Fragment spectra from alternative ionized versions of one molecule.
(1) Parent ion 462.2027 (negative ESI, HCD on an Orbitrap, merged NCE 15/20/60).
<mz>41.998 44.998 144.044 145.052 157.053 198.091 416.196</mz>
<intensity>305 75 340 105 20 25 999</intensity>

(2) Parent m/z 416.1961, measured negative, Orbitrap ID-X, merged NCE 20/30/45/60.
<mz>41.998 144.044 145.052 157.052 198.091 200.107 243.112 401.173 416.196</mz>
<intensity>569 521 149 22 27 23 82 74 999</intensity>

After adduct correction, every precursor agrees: 417.2045 from 462.2027 as [M+HCOO]-, 417.2034 from 416.1961 as [M-H]-.
- Chemical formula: C25H27N3O3
- Product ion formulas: from the [M-H]- precursor, 401.173 C24H23N3O3-, 243.112 C14H15N2O2-, 145.052 C9H7NO-, 144.044 C9H6NO-, 41.998 CNO-
- Identify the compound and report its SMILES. COc1ccc2[nH]cc(CCNC(=O)c3cn(CC(C)C)c(=O)c4ccccc34)c2c1
